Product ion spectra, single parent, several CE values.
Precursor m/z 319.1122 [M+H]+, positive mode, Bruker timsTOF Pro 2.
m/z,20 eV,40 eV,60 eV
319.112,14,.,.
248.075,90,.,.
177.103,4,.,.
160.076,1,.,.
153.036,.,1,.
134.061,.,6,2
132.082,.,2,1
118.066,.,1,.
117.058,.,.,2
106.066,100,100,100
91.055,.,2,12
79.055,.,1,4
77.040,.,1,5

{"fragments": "248.075 C13H14NO2S+, 106.066 C7H8N+, 91.055 C7H7+", "formula": "C16H18N2O3S", "smiles": "O=S(=O)(Cc1ccccc1NC(=O)C(C)N)c1ccccc1"}
